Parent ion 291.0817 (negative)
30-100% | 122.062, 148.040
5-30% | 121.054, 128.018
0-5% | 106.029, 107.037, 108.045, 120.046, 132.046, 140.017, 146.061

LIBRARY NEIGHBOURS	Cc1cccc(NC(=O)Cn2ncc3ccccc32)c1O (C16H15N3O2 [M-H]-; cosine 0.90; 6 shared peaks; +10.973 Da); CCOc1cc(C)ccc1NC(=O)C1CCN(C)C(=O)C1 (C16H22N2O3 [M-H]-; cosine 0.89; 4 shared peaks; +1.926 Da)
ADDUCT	[M-H]-
CANDIDATE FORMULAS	C9H19F3N2OS2 (-0.4 ppm), C14H16N2O3S (+2.8 ppm), C12H18F2N2S2 (+3.5 ppm), C17H12F4 (+5.0 ppm); 46 CHNOPSFCl formulas within 10 ppm
FORMULA	C14H16N2O3S
PRECURSOR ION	C14H15N2O3S-
FRAGMENTS	148.040 C8H6NO2-, 140.017 C6H6NOS-, 128.018 C5H6NOS-, 122.062 C7H8NO-, 121.054 C7H7NO-
SMILES	Cc1cccc(O)c1NC(=O)Cn1c(C)c(C)sc1=O
INSTRUMENT	Bruker timsTOF Pro 2
COLLISION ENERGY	40 eV
CCS	165.6
